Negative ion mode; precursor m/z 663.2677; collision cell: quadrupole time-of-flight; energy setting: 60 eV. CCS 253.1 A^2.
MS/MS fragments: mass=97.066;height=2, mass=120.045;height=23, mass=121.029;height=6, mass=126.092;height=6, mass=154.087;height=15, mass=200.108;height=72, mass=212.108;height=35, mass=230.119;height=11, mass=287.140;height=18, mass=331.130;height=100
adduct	[2M-H]-
neutral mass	332.1372
formula	C17H20N2O5
precursor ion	C34H39N4O10-
smiles	CNC(=O)C12CCOCC1CN(C(=O)c1cccc(C(=O)O)c1)C2
name	3-[(3aR,7aR)-7a-(methylcarbamoyl)-octahydropyrano[3,4-c]pyrrole-2-carbonyl]benzoic acid
